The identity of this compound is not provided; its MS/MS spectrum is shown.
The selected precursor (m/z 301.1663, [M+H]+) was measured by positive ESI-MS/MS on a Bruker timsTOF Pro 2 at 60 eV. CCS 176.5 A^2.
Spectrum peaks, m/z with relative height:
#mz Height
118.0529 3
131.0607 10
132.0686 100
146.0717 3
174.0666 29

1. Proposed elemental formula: C16H20N4O2
2. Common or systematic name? 3-cyclopropyl-N-({imidazo[1,2-a]pyridin-7-yl}methyl)morpholine-4-carboxamide
3. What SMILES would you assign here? O=C(NCc1ccn2ccnc2c1)N1CCOCC1C1CC1
